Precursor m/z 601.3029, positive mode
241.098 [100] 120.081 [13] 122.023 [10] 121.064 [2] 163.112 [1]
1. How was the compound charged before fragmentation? [2M+H]+
2. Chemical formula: C17H20N2O3
3. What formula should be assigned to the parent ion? C34H41N4O6+
4. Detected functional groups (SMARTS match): amide, benzene ring, pyridine
5. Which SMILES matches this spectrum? CC(C)OCc1ccc(CNC(=O)c2ccc(O)nc2)cc1
6. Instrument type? Bruker timsTOF Pro 2
7. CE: 40 eV
8. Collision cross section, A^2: 244.7
